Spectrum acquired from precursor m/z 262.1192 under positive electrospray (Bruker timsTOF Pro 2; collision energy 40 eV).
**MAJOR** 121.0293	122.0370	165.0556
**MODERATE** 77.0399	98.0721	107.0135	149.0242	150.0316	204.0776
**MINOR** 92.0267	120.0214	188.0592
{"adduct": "[M+H]+", "neutral_mass": "261.1113", "formula": "C13H15N3O3", "smiles": "COc1cccc(C(=O)Nc2cnn(C)c2)c1OC"}
